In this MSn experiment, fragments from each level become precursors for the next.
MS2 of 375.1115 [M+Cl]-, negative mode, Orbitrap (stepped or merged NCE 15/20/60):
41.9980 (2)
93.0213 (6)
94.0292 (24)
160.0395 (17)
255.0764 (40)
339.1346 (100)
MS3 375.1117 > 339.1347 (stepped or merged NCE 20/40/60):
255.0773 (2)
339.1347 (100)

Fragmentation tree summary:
C19H20ClN2O4- -(ClH)-> C19H19N2O4-
Assigned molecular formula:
C19H20N2O4
Please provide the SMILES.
CC(=O)c1ccc(NC(=O)c2ccnc(OC3CCOCC3)c2)cc1
